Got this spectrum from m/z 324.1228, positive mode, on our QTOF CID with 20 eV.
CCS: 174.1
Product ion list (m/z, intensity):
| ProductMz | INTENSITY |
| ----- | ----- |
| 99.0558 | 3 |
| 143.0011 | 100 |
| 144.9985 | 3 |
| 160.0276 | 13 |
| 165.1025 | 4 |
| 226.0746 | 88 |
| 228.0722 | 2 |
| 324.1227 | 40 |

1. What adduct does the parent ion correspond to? [M+H]+
2. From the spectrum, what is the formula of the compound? C14H18ClN5O2
3. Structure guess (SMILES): Cn1cc(OC2CCCC2NC(=O)c2nn(C)cc2Cl)cn1
4. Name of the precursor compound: 4-chloro-1-methyl-N-[(1S,2R)-2-[(1-methyl-1H-pyrazol-4-yl)oxy]cyclopentyl]-1H-pyrazole-3-carboxamide
